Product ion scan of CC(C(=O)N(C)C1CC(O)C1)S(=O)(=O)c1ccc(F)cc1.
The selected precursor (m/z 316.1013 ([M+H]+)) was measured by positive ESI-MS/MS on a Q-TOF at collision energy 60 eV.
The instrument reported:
(70.0662 0.03),(74.0155 0.07),(75.0234 0.17),(77.0383 0.03),(84.0812 0.04),(95.0299 1.00),(98.0608 0.29),(103.0548 0.09),(110.0603 0.03),(112.0759 0.03),(115.0023 0.02),(123.0251 0.05),(123.0369 0.03),(142.9970 0.03)
Collision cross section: 167.0
